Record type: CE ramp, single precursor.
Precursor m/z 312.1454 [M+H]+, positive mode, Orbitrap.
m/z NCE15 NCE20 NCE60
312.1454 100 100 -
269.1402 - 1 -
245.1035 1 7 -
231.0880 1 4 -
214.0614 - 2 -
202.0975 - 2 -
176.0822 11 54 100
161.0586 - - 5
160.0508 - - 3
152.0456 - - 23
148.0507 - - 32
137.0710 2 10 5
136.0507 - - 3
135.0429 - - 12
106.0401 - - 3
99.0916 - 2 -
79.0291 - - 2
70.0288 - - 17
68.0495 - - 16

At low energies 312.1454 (C16H18N5O2+) dominates the spectrum; 176.0822 (C9H10N3O+) does so at high energies.
FRAGMENTS	176.0822 C9H10N3O+; 152.0456 C6H6N3O2+; 148.0507 C7H6N3O+; 137.0710 C7H9N2O+; 135.0429 C6H5N3O+
FORMULA	C16H17N5O2
SMILES	c1c(C(=O)Nc2cnc(CC3CC3)nc2)nc(C2CC2)[nH]c1=O
